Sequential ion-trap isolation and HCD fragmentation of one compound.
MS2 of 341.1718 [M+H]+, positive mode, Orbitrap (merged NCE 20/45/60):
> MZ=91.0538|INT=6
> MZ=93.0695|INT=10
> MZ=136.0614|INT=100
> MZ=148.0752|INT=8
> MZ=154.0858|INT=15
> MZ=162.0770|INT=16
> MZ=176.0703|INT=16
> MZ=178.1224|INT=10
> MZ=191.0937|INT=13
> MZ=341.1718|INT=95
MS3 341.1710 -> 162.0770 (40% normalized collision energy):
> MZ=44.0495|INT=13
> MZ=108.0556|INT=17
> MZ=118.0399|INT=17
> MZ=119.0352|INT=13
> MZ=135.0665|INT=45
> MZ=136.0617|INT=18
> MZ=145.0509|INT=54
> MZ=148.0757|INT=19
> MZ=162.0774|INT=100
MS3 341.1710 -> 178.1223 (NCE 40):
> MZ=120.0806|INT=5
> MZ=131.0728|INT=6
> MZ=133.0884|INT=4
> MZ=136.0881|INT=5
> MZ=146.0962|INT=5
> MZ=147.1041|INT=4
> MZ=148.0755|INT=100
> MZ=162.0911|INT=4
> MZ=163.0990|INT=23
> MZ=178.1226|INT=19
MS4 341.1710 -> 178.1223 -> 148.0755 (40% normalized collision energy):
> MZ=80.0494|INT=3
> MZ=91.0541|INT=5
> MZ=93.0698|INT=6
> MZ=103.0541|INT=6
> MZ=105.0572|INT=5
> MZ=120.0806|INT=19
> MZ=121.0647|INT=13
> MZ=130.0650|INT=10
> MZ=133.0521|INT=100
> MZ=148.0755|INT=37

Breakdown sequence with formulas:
C17H21N6O2+ -(C10H13NO2)-> C7H8N5+
C17H21N6O2+ -(C6H5N5O)-> C11H16NO+ -(C2H6)-> C9H10NO+
Which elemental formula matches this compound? C17H20N6O2. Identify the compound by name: 2-(6-amino-9H-purin-9-yl)-N-(3-methoxy-2,4-dimethylphenyl)propanamide. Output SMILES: COc1c(C)ccc(NC(=O)C(C)n2cnc3c(N)ncnc32)c1C.
